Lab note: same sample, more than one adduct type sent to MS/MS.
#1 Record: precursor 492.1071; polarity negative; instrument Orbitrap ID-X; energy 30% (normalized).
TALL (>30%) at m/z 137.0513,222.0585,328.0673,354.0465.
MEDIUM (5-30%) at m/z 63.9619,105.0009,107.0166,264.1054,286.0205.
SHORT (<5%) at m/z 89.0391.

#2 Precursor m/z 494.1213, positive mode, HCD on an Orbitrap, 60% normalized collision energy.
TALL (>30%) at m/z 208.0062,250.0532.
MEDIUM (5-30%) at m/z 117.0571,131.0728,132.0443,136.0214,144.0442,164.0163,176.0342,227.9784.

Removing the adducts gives 493.1144 from 492.1071 as [M-H]-, 493.1140 from 494.1213 as [M+H]+.
FORMULA: C22H24FN3O5S2
FRAGMENTS: from the [M-H]- precursor, 354.0465 C15H16NO5S2-; 328.0673 C14H18NO4S2-; 286.0205 C11H12NO4S2-; 222.0585 C11H12NO2S-; 105.0009 C3H5O2S-
SMILES: CCCS(=O)(=O)c1c(S(=O)(=O)CCC)c2ccccn2c1C(=O)NN=Cc1cccc(F)c1
